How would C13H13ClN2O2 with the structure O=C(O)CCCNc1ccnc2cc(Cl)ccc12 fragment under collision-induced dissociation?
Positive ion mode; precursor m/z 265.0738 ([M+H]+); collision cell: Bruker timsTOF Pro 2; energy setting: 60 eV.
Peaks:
**abundant (above 30% of base peak)** 116.050,117.058,128.050 [C9H6N+],143.061 [C9H7N2+],144.069 [C9H8N2+],151.019,156.069 [C10H8N2+],163.019,179.038 [C9H8ClN2+],191.037 [C10H8ClN2+]
**less abundant (5-30%)** 111.000,155.062,162.011 [C9H5ClN+]
CCS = 156.4
